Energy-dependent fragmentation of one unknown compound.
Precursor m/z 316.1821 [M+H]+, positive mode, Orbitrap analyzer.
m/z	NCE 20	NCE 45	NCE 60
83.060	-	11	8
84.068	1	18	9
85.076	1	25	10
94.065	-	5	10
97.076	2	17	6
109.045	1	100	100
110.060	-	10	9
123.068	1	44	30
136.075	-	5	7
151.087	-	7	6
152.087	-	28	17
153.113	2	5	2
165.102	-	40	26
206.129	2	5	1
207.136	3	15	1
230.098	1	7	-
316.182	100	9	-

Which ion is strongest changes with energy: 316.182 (C18H23FN3O+) at the low end, 109.045 (C7H6F+) at the high end.
fragments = 207.136 C11H17N3O+; 165.102 C9H13N2O+; 152.087 C9H11FN+; 123.068 C7H9NO+; 109.045 C7H6F+; 97.076 C5H9N2+; 94.065 C6H8N+; 85.076 C4H9N2+
formula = C18H22FN3O
smiles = Cn1ccc(CN2CCN(Cc3cccc(F)c3)CC2)cc1=O
